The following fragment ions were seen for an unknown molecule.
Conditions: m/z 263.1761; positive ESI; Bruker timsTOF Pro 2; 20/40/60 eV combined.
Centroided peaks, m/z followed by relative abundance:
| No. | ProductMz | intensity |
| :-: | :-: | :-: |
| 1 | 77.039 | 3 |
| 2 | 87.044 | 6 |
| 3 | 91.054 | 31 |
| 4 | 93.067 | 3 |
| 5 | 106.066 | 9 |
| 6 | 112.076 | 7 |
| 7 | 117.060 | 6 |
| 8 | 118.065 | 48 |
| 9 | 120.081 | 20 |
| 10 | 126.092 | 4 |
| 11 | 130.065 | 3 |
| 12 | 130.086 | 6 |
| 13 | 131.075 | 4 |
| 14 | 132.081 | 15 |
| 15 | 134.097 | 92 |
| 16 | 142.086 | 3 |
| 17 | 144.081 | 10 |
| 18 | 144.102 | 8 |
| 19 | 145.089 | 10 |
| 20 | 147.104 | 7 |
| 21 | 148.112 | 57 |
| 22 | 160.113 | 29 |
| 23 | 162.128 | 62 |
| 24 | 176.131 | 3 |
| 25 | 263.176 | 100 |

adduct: [M+H]+
formula: C15H22N2O2
smiles: CC1CN(C)c2ccccc2CN1CCCC(=O)O
name: 4-(1,3-dimethyl-2,3,4,5-tetrahydro-1H-1,4-benzodiazepin-4-yl)butanoic acid
